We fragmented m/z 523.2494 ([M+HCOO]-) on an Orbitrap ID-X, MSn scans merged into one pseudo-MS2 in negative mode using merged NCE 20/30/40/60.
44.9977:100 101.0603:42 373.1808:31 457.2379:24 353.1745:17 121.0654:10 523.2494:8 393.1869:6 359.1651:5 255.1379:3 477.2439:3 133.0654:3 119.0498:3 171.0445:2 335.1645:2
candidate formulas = C17H38Cl2F2N8O (-0.4 ppm), C30H35FO4 (-1.5 ppm), C17H40ClFN6O4S (+1.6 ppm), C27H36F2O5 (-3.9 ppm); 88 CHNOPSFCl formulas within 5 ppm
formula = C27H36F2O5
fragments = 457.2379 C27H34FO5-; 353.1745 C22H25O4-; 121.0654 C8H9O-; 101.0603 C5H9O2-; 44.9977 CHO2-
class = Lipids and lipid-like molecules > Steroids and steroid derivatives > Pregnane steroids
groups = ester, ketone, alcohol, steroid-type tetracycle
smiles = CCCCC(=O)OCC(=O)C1C(C)CC2C3CC(F)C4=CC(=O)C=CC4(C)C3(F)C(O)CC21C
name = diflucortolone valerate
